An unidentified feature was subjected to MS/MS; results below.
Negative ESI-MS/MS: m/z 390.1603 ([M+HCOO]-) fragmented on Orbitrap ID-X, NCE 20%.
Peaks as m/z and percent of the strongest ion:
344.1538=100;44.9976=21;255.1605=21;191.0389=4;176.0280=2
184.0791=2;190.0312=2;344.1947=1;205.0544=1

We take [M+HCOO]-, so the intact neutral weighs 390.1603 - 44.9982 = 345.1621 Da.
Accurate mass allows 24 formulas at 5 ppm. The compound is C17H23N5OS (-0.7 ppm, 9 rings plus double bonds).
Assigned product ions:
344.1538 C17H22N5OS-, loss of formic acid from the adduct (CH2O2)
191.0389 C8H7N4S-, loss of C10H17NO3
This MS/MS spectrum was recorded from CC1CCCCC1NC(=O)CSc1nnc(-c2ccccc2)n1N, which has the formula C17H23N5OS.
